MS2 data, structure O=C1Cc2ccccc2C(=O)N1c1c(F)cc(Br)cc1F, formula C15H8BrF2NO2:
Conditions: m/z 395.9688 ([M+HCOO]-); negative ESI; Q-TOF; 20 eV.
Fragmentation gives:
peak(375.9623, 89) | peak(367.9710, 42) | peak(348.9764, 7) | peak(347.9645, 20) | peak(345.9536, 13) | peak(335.9464, 100) | peak(333.9541, 10) | peak(317.9581, 7) | peak(289.9619, 10) | peak(213.9330, 19) | peak(190.9309, 11) | peak(78.9181, 21)
Ion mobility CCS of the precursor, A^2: 175.3
